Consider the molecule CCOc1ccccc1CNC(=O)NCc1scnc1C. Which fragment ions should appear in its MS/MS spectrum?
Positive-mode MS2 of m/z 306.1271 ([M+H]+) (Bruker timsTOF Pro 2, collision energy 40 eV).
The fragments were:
{[155.028,100], [91.055,27], [135.081,17], [112.022,16], [113.030,16], [100.022,11], [107.086,7], [157.024,5], [102.038,5], [107.050,5], [95.061,3], [86.006,3], [68.050,3], [85.011,3], [117.070,3], [127.033,2]}
CCS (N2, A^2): 174.0
